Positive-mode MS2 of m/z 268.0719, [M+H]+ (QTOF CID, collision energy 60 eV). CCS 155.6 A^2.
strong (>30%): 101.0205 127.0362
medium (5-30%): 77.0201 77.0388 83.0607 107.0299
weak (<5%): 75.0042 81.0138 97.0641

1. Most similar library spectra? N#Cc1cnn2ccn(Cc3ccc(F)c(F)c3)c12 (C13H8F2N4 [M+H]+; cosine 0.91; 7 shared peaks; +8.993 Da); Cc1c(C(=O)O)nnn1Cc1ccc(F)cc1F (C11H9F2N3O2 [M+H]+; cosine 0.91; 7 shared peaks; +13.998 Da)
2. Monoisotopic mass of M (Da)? 267.0642
3. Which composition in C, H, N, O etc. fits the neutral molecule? C12H11F2N3S
4. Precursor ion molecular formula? C12H12F2N3S+
5. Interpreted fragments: 127.0362 C7H5F2+, 107.0299 C7H4F+, 77.0388 C6H5+
6. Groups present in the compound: thioether; benzene ring; pyrimidine; aryl fluoride
7. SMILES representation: Cc1cc(N)nc(SCc2cccc(F)c2F)n1
